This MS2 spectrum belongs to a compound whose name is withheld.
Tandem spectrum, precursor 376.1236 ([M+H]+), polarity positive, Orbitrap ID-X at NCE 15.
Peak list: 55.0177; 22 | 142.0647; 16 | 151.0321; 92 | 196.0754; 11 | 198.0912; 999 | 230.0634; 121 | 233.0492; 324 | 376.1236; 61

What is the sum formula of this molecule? C20H17N5OS
Output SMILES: O=C(CCSc1nnnn1-c1ccccc1)Nc1cccc2ccccc12
Which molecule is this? N-(naphthalen-1-yl)-3-[(1-phenyl-1H-tetrazol-5-yl)sulfanyl]propanamide
